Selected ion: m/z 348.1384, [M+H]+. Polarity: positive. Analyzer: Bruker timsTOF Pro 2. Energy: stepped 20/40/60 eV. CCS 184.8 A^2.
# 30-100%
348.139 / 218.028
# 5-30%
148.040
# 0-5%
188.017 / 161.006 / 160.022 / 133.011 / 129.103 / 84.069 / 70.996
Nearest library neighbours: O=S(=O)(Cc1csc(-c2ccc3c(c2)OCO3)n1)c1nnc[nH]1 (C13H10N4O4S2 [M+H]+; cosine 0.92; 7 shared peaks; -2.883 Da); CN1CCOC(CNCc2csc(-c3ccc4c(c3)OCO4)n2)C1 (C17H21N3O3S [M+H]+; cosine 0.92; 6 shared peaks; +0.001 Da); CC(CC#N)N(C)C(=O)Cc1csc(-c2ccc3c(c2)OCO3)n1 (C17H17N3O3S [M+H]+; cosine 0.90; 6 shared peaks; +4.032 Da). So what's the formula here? C17H21N3O3S. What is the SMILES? OCCN1CCN(Cc2csc(-c3ccc4c(c3)OCO4)n2)CC1.
